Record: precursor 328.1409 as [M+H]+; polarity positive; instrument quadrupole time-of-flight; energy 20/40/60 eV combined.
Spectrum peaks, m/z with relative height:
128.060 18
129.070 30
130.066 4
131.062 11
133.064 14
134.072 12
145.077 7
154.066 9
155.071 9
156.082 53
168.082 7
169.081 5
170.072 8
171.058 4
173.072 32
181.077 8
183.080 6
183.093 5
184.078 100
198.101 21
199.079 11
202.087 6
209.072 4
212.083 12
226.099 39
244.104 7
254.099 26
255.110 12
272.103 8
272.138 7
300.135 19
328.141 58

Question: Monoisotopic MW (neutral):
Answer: 327.1331
Question: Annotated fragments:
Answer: 202.087 C12H12NO2+; 184.078 C12H10NO+; 168.082 C12H10N+; 156.082 C11H10N+; 155.071 C8H11O3+; 154.066 C11H8N+; 130.066 C9H8N+
Question: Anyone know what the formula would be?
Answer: C16H17N5O3
Question: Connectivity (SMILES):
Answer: CCOC(=O)CCC12CCC(=O)N1c1ccccc1-c1nnnn12
